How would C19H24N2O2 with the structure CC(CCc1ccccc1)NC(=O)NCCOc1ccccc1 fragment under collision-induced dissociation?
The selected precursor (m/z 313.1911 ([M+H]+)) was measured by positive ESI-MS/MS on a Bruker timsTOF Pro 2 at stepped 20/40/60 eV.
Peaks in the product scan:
[87.056 = 38; 91.055 = 188; 138.092 = 999; 219.150 = 69; 313.192 = 42]
